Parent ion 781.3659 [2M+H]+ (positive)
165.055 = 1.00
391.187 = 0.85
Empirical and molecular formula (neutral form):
C20H26N2O6
Which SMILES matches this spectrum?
COc1ccc(C(=O)N2CCC(NC(=O)C3(C(=O)O)CCC3)CC2)c(OC)c1
Instrument:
Bruker timsTOF Pro 2
Energy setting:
stepped 20/40/60 eV
CCS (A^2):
282.4
